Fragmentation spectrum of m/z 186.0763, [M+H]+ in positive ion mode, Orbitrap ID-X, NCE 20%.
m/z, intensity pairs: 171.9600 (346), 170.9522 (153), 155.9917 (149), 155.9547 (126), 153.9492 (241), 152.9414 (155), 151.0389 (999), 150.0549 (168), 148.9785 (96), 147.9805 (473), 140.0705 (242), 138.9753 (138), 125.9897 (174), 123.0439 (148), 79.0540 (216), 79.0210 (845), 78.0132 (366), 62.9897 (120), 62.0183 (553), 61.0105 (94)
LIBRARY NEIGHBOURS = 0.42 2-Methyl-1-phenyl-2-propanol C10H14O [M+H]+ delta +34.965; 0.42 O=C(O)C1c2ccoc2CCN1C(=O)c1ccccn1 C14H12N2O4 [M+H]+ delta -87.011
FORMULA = C8H11NO4
CLASS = Carboxylic acids and derivatives / Amino acids, peptides, and analogues
SMILES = O=C(O)C1(N)CCC2C(C(=O)O)C21
NAME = Eglumegad
